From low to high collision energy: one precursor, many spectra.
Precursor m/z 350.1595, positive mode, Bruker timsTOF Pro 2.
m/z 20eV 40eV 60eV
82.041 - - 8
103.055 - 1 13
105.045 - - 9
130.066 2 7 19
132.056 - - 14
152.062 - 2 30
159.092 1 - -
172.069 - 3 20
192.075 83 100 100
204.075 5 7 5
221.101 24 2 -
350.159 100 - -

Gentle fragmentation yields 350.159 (C17H19F3N5+) as the main ion, while stronger fragmentation makes 192.075 (C7H9F3N3+) the main ion.
adduct	[M+H]+
fragments	221.101 C8H12F3N4+, 192.075 C7H9F3N3+, 172.069 C7H8F2N3+, 152.062 C7H7FN3+, 132.056 C7H6N3+, 130.066 C9H8N+, 103.055 C8H7+
formula	C17H18F3N5
smiles	n1nc(CNC(C)c2ccc(C#N)cc2)n2c1CCC(C(F)(F)F)C2
